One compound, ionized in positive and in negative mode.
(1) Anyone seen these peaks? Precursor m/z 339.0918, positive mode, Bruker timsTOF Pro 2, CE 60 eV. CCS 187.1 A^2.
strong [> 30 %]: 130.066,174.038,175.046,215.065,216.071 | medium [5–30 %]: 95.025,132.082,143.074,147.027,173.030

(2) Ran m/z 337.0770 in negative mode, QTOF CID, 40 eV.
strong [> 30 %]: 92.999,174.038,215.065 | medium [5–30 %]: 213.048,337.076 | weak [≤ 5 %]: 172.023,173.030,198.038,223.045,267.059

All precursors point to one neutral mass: 338.0845 from 339.0918 as [M+H]+, 338.0843 from 337.0770 as [M-H]-.
{"formula": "C17H14N4O2S", "fragments": "from the [M+H]+ precursor, 215.065 C12H11N2S+, 175.046 C10H9NS+, 174.038 C10H8NS+, 130.066 C9H8N+, 95.025 C4H3N2O+", "smiles": "Cc1nc(-c2ccc3c(c2)CCN3C(=O)c2ccc(=O)[nH]n2)cs1"}
